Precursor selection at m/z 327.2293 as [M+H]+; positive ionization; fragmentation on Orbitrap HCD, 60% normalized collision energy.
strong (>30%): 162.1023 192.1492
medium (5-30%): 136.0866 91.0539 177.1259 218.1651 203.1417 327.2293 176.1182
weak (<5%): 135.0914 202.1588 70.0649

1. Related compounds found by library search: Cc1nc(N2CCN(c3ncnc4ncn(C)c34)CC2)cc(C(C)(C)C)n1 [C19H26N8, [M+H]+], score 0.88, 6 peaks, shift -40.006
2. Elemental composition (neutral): C18H26N6
3. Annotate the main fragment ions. 218.1651 C13H20N3+, 192.1492 C11H18N3+, 177.1259 C10H15N3+, 162.1023 C9H12N3+, 136.0866 C7H10N3+
4. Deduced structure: Cc1nc(N2CCN(c3ncncc3C)CC2)cc(C(C)(C)C)n1
